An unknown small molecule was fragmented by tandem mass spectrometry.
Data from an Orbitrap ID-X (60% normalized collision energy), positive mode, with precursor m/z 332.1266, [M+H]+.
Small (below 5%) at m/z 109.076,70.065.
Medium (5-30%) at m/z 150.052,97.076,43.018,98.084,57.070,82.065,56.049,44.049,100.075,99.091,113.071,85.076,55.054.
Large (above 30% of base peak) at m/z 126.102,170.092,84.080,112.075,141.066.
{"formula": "C13H21N3O5S", "smiles": "CC(C)(C)S(=O)(=O)CC(=O)N1CCCC(c2n[nH]c(=O)o2)C1"}
